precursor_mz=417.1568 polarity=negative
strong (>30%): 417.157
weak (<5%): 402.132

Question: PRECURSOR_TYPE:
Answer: [M-H]-
Question: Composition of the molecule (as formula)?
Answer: C23H22N4O4
Question: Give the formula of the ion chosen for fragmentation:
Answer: C23H21N4O4-
Question: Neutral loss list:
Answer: CH3 (a methyl radical) to 402.132
Question: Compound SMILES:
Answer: COc1cc(C(=O)Nc2ccc(-c3cn4ccc(C)nc4n3)cc2)cc(OC)c1OC
Question: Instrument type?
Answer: Orbitrap ID-X
Question: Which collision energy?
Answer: NCE 20
